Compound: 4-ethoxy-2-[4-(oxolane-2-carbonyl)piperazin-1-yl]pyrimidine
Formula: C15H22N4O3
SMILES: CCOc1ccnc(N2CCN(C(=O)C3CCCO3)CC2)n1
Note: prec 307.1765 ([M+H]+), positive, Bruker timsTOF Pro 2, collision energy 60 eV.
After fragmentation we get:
164.0824 -- 0.17
138.0669 -- 1.00
136.0504 -- 0.08
121.0405 -- 0.07
110.0718 -- 0.09
96.0449 -- 0.18
95.0249 -- 0.24
71.0504 -- 0.12
Collision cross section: 170.8
